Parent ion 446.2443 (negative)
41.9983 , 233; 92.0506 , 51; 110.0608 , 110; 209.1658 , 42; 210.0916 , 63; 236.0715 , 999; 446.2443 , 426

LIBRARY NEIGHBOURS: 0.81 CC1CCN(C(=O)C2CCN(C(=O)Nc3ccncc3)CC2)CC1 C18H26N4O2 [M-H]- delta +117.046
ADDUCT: [M-H]-
NEUTRAL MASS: 447.2522
FORMULA: C27H33N3O3
PRECURSOR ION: C27H32N3O3-
FRAGMENTS: 236.0715 C15H10NO2-; 110.0608 C6H8NO-; 41.9983 CNO-
SMILES: C1CC(C)CCN1C(=O)C1CCN(C(=O)Nc2cccc(-c3ccc4c(c3)CCO4)c2)CC1
INSTRUMENT: Orbitrap ID-X, MSn scans merged into one pseudo-MS2
COLLISION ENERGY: merged NCE 20/40/45/60
